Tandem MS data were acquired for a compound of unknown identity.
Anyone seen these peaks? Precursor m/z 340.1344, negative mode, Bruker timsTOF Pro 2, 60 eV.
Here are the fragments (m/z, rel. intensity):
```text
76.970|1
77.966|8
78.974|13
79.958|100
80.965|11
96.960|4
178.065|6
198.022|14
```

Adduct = [M-H]-
Formula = C15H23N3O4S
Smiles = Cc1ccc(C(CC(=O)O)NS(=O)(=O)N2CCN(C)CC2)cc1
